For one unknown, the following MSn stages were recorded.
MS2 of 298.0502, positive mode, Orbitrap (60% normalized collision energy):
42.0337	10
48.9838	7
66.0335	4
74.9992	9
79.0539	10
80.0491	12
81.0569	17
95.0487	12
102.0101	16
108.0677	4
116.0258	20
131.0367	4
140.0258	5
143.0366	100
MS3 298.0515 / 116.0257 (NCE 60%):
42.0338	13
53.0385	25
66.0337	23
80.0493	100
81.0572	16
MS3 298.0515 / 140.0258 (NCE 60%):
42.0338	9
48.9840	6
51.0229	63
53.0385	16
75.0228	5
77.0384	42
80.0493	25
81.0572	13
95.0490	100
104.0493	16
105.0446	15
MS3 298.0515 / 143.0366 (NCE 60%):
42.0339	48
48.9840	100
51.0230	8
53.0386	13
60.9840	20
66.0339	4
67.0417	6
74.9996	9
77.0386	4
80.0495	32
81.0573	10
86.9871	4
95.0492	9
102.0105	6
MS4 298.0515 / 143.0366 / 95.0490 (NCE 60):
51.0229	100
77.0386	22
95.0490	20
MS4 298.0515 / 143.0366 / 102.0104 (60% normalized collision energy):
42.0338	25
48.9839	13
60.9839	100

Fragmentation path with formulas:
C13H14Cl2N3O+, minus C6H7ClN2O gives C7H7ClN+
C13H14Cl2N3O+, minus C7H6ClNO gives C6H8ClN2+, minus C2H3N gives C4H5ClN+
adduct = [M+H]+
formula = C13H13Cl2N3O
smiles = Cc1nn(CC(=O)Nc2ccccc2Cl)c(C)c1Cl
